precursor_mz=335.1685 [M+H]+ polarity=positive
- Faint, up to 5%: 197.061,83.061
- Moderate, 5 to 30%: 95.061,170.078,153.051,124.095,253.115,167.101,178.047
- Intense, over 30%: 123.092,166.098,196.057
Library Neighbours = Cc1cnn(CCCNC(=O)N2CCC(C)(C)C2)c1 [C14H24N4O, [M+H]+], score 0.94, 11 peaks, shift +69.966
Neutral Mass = 334.1605
Formula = C17H20F2N4O
Smiles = Cc1cnn(CCCNC(=O)N2CCc3c(F)cc(F)cc3C2)c1
Instrument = Bruker timsTOF Pro 2
Collision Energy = 40 eV
Ccs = 181.8
